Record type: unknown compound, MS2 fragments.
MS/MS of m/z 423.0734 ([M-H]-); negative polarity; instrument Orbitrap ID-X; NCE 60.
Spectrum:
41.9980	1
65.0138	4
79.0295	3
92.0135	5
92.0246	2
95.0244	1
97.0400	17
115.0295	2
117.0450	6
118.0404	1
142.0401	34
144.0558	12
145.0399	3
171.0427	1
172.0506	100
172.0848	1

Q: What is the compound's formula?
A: C18H15F3N4O3S
Q: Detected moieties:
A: sulfonamide, benzene ring, furan, imidazole, pyrazole, trifluoromethyl
Q: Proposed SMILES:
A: O=S(=O)(NCCn1ccn2nc(-c3ccco3)cc12)c1ccc(C(F)(F)F)cc1
